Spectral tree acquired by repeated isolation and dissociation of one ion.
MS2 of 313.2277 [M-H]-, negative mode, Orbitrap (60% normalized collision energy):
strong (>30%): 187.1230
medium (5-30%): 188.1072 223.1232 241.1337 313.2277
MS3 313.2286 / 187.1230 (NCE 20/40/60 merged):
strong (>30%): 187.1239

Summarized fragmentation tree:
C20H29N2O-, minus C8H14O gives C12H15N2-
- Molecular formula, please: C20H30N2O
- Superclass/class: N-arylamides
- SMILES: CCCC(CCC)C(=O)Nc1c2c(nc3c1CCC3)CCCC2
- Compound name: N-{1H,2H,3H,5H,6H,7H,8H-CYCLOPENTA[B]QUINOLIN-9-YL}-2-PROPYLPENTANAMIDE
